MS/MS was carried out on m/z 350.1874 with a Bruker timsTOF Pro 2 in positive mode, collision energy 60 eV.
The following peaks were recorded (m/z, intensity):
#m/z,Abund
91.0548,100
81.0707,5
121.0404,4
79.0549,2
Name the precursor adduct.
[M+H]+
Provide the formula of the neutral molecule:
C21H23N3O2
Functional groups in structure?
amide; benzene ring; pyridine
Translate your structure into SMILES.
c1cc(C(=O)N(C)Cc2ccccc2)cnc1NC(=O)C1(C)CC=CC1
